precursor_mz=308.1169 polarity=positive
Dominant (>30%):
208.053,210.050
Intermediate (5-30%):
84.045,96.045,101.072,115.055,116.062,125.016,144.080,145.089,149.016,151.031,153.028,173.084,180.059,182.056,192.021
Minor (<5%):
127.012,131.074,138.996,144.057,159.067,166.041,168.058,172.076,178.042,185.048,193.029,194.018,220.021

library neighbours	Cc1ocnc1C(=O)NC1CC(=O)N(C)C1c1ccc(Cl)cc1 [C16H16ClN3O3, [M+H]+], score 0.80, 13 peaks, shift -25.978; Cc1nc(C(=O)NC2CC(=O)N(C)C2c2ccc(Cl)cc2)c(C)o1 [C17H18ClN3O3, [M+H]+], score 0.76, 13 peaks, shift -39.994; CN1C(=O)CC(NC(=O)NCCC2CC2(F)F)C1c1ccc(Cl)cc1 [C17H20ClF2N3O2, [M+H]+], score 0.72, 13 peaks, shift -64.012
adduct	[M+H]+
neutral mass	307.1088
formula	C15H18ClN3O2
groups	lactam; urea; benzene ring; aryl chloride
smiles	CN1C(=O)CC(NC(=O)N2CCC2)C1c1ccc(Cl)cc1
instrument	Bruker timsTOF Pro 2
collision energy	40 eV
ccs	175.0
